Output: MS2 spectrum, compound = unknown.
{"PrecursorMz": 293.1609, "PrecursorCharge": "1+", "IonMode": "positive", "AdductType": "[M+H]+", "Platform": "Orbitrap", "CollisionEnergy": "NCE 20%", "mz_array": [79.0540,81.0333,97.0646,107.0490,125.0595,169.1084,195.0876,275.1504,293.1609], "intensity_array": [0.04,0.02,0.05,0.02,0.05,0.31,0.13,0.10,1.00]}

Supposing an [M+H]+ ion, M works out to 293.1609 - 1.0073 = 292.1536 Da.
Considering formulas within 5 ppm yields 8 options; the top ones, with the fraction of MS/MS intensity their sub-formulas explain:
C14H20N4O3 +0.3 ppm, 100%
C9H21ClN8O +3.2 ppm, 98%
C11H21FN4O4 -3.6 ppm, 79%
C8H21N8O2P +3.8 ppm, 82%
Looks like C14H20N4O3 is the answer: fragments fit, +0.3 ppm, RDBE 7.
Top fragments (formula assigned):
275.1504 C14H19N4O2+, loss of water (H2O)
195.0876 C8H11N4O2+, loss of C6H10O
169.1084 C7H13N4O+, loss of C7H8O2
125.0595 C7H9O2+, loss of C7H12N4O
97.0646 C6H9O+, loss of C8H12N4O2
79.0540 C6H7+, loss of C8H14N4O3
Bond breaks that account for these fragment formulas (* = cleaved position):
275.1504 *C1CCC(*)C(C(=O)N2CCC(c3n[nH]c(=O)[nH]3)CC2)C1
195.0876 *C(=O)N1CCC(c2n[nH]c(=O)[nH]2)CC1
169.1084 *N1CCC(c2n[nH]c(=O)[nH]2)CC1
125.0595 *C(=O)C1CC2CCC1O2
Answer: C14H20N4O3, O=C(C1CC2CCC1O2)N1CCC(c2n[nH]c(=O)[nH]2)CC1
